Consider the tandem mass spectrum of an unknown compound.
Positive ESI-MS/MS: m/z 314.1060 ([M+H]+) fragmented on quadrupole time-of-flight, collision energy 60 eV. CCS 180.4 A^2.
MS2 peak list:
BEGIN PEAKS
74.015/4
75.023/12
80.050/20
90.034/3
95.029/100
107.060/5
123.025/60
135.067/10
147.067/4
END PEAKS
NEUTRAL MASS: 313.0975
FORMULA: C15H12FN5O2
RDBE: 12
SMILES: O=C(CNC(=O)c1cccc(F)c1)Nc1ccc2[nH]nnc2c1
NAME: N-(1H-1,2,3-benzotriazol-5-yl)-2-[(3-fluorophenyl)formamido]acetamide
